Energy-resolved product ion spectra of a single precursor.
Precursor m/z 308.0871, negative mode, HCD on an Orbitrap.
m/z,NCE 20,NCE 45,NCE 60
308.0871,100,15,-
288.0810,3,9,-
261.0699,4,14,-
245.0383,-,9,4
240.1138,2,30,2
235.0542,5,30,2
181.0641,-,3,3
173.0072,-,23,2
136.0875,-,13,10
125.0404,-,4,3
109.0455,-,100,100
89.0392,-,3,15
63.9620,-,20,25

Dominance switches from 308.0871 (C14H15FN3O2S-) to 109.0455 (C7H6F-) across the collision energy range.
adduct	[M-H]-
fragments	261.0699 C13H13N2O2S-; 173.0072 C7H6FO2S-; 136.0875 C7H10N3-; 109.0455 C7H6F-; 89.0392 C7H5-; 63.9620 O2S-
formula	C14H16FN3O2S
smiles	Cc1ccc(S(=O)(=O)Nc2c3c(nn2C)CCC3)c(F)c1
